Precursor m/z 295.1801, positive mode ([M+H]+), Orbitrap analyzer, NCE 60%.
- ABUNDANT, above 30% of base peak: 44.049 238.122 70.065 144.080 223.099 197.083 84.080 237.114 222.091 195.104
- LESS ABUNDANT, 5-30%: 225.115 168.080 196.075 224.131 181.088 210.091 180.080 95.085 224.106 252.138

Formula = C19H22N2O
Smiles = CCC12CCCN3CCc4c(n(c5ccccc45)C(=O)C1)C32
Name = eburnamonine
Main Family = Apocynaceae
